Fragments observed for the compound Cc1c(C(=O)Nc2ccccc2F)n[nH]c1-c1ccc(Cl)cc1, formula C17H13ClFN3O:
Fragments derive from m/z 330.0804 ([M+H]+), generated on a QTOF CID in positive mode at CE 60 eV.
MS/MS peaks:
{"Mz": [75.024, 77.039, 101.039, 102.047, 111.000, 125.016, 127.055, 128.050, 128.063, 130.065, 137.016, 138.013, 150.012, 155.062, 163.032, 164.027, 174.012, 191.038, 219.033], "rel": [4.8, 5.9, 33.6, 33.9, 12.4, 8.5, 10.0, 55.4, 32.8, 3.7, 100.0, 36.4, 4.4, 62.0, 6.2, 68.6, 10.1, 3.7, 32.6]}
Collision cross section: 177.2
